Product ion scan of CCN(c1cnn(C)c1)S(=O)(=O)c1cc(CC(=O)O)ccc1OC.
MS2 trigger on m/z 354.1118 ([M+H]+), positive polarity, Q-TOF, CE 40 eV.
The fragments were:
# above 30% of base peak
110.072 [C5H8N3+]
# 5-30%
83.061 [C4H7N2+] 97.076 124.087 [C6H10N3+] 125.095 185.027 [C8H9O3S+]
# below 5%
69.045 [C3H5N2+] 91.054 [C7H7+] 95.061 [C5H7N2+] 96.056 [C4H6N3+] 109.064 [C7H9O+] 137.060 [C8H9O2+]
CCS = 175.3
